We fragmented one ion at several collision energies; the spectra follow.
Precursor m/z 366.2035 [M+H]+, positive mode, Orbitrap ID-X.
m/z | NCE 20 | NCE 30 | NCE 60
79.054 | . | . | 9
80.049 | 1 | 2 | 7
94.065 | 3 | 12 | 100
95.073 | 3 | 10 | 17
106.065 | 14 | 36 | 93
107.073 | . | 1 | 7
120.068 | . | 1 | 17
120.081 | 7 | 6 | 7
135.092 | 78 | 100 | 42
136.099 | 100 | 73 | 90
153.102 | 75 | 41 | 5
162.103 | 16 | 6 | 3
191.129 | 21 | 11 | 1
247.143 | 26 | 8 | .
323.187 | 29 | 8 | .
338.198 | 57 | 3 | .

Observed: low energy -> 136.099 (C8H12N2+) base peak; high energy -> 94.065 (C6H8N+) base peak.
{"formula": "C19H23N7O", "smiles": "Cc1nnnn1C(Cc1ccccc1)C(=O)NCc1cccc(N(C)C)n1"}
